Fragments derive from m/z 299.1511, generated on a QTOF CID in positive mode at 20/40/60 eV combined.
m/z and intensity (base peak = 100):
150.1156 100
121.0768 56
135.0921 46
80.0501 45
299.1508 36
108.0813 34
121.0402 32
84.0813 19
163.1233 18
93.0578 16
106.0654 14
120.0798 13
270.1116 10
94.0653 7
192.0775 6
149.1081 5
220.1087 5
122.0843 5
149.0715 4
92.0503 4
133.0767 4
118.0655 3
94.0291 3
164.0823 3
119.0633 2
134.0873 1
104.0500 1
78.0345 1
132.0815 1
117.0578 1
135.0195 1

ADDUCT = [M+H]+
FORMULA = C16H18N4O2
PRECURSOR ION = C16H19N4O2+
RDBE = 10
GROUPS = tertiary amine, pyridine, furan
SMILES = CCC(c1ccncc1)N(C)Cc1nc(-c2ccoc2)no1
